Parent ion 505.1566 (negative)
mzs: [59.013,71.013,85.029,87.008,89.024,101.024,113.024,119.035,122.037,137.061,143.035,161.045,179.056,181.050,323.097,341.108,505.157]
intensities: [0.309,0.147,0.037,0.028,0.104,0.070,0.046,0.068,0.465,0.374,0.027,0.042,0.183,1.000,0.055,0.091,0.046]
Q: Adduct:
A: [M-H]-
Q: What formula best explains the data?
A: C21H30O14
Q: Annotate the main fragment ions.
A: 341.108 C12H21O11-; 181.050 C9H9O4-; 179.056 C6H11O6-; 137.061 C8H9O2-; 122.037 C7H6O2-; 89.024 C3H5O3-; 71.013 C3H3O2-; 59.013 C2H3O2-
Q: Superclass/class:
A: Organooxygen compounds / Carbohydrates and carbohydrate conjugates
Q: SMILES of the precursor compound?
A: COc1cc(O)cc(C)c1C(=O)OC1C(CO)OC(OC2C(O)C(O)C(O)C(O)C2O)C(O)C1O
Q: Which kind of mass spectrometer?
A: Orbitrap ID-X
Q: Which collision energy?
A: merged NCE 20/30/60
